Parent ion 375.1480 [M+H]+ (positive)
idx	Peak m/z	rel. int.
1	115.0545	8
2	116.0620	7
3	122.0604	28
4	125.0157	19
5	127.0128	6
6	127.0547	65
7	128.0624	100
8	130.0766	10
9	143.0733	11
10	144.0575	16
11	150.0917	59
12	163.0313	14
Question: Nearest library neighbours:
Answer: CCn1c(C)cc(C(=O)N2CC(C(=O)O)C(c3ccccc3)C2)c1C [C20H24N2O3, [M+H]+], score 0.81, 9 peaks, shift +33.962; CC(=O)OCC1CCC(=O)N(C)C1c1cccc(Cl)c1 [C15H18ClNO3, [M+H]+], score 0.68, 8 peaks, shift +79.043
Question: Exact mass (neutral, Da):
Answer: 374.1397
Question: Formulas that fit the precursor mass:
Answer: C20H23ClN2O3 (+2.7 ppm), C11H27N4O6PS (+4.9 ppm), C17H23FO8 (+8.1 ppm); 106 CHNOPSFCl formulas within 10 ppm
Question: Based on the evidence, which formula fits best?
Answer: C20H23ClN2O3
Question: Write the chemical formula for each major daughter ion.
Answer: 150.0917 C9H12NO+; 128.0624 C10H8+; 127.0547 C10H7+; 125.0157 C7H6Cl+; 122.0604 C7H8NO+
Question: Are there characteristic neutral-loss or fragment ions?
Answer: 125.0157 = chlorobenzyl
Question: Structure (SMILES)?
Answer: C(C)n1c(C)cc(C(=O)N2CC(C(=O)O)C(c3ccc(Cl)cc3)C2)c1C
Question: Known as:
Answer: (3S,4R)-4-(4-chlorophenyl)-1-(1-ethyl-2,5-dimethyl-1H-pyrrole-3-carbonyl)pyrrolidine-3-carboxylic acid
Question: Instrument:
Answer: Bruker timsTOF Pro 2
Question: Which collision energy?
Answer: 60 eV
Question: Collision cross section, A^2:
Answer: 193.5
